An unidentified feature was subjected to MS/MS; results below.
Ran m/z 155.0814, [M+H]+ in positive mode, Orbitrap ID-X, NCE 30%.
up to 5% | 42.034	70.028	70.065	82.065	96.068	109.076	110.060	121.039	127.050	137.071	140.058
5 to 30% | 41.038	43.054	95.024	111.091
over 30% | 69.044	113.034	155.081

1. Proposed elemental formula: C7H10N2O2
2. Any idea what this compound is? 3-Isopropylpyrazole-4-carboxylic acid
3. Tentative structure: CC(C)c1[nH]ncc1C(=O)O
